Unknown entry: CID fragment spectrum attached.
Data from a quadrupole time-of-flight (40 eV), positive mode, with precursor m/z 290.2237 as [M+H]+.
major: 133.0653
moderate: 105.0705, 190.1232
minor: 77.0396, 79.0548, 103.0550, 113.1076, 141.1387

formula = C17H27N3O
smiles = C1CN(CCCNC(=O)c2cccc(C)c2C)CCN1C
